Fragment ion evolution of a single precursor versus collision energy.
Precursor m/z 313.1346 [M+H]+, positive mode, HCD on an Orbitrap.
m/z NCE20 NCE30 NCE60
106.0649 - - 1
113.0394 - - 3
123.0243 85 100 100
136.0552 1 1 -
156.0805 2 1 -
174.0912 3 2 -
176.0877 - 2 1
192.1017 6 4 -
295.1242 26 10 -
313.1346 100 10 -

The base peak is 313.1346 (C18H18FN2O2+) when the collision energy is low and 123.0243 (C7H4FO+) when it is high.
- Annotate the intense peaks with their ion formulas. 295.1242 C18H16FN2O+; 123.0243 C7H4FO+
- Predicted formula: C18H17FN2O2
- Resolved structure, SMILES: c1ccc(C(=O)NCC2CC(=O)N(c3ccccc3)C2)c(F)c1
